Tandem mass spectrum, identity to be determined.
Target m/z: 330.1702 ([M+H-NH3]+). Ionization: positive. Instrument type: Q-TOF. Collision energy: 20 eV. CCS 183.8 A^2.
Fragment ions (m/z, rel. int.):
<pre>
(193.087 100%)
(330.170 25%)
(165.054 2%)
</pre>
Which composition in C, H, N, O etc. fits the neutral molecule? C19H26N2O4. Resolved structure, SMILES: CCOc1ccc(C(=O)NC2C3CCC(C3)C2C(N)=O)cc1OCC.
